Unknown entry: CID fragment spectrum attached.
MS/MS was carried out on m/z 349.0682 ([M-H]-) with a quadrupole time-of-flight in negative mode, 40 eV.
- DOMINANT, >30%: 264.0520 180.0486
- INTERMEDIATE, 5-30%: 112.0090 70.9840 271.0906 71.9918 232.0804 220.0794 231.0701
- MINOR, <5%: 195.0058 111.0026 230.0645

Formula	C16H18N2O3S2
Smiles	O=C(O)c1csc(CNC(=O)C2(c3cccs3)CCCCC2)n1
